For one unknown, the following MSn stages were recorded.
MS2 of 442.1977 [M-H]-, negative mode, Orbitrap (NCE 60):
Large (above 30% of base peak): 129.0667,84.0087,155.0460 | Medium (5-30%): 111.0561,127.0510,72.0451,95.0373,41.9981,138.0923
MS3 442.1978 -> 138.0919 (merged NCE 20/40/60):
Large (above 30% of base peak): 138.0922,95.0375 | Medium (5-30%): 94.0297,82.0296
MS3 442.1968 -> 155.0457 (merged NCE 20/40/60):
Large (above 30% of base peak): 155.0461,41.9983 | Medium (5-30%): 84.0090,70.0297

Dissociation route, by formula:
C23H28N3O6- -(C15H16N2O5)-> C8H12NO-
C23H28N3O6- -(C17H21NO3)-> C6H7N2O3-
Q: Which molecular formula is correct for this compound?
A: C23H29N3O6
Q: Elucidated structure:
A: Cc1cc(C(C(=O)N2CC(O)CC2C(=O)NC(CC(=O)O)c2ccccc2)C(C)C)on1
Q: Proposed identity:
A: VHL Ligand 8
